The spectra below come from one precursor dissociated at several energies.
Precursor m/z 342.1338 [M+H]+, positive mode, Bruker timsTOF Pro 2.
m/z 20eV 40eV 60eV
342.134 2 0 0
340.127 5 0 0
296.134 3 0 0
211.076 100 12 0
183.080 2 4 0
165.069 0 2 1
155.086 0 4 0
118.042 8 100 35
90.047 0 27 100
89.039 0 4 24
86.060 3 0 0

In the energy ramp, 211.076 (C14H11O2+) starts as the base peak and 90.047 (C7H6+) ends as it.
Provide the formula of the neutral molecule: C19H19NO5. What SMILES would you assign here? O=C(O)C1COCCN1C(=O)c1ccc(COc2ccccc2)cc1.
